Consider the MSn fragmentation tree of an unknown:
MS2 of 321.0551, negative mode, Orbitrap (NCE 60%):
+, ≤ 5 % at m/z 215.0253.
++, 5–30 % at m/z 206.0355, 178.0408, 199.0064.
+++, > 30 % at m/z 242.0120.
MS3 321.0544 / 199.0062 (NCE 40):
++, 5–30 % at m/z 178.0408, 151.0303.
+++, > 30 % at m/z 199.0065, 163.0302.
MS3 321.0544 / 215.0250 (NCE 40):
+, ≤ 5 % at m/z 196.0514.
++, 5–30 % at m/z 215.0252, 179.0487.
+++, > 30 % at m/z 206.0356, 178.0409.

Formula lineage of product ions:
C17H10ClN4O-, minus C6H6N2O gives C11H4ClN2-
{"adduct": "[M-H]-", "formula": "C17H11ClN4O", "smiles": "O=C(Nc1cc(Cl)cc2c1[nH]c1cnccc12)c1cccnc1"}
